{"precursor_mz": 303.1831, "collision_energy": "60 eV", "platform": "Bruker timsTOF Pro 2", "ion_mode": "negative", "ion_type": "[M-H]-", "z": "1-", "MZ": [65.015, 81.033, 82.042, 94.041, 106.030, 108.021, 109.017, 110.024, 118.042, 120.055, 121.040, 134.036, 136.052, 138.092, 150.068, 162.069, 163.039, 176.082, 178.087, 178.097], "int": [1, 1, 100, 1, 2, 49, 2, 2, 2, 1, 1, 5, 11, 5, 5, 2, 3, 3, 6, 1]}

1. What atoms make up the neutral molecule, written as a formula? C16H24N4O2
2. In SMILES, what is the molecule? CC(C)n1nccc1NC(=O)C1CC(=O)N(C2CCCC2)C1
